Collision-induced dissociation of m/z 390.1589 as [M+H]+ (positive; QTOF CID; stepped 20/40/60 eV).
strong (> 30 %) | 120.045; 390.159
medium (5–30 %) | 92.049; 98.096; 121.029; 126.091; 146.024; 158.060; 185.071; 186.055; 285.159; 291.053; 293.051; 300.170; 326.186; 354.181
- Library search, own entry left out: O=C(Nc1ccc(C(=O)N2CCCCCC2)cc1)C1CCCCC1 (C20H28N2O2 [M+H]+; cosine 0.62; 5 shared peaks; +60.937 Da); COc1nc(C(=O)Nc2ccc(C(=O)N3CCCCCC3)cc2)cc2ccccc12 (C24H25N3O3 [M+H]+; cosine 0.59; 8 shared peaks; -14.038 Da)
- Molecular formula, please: C20H24ClN3O3
- Canonical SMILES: Cc1noc(Cl)c1CCC(=O)Nc1ccc(C(=O)N2CCCCCC2)cc1
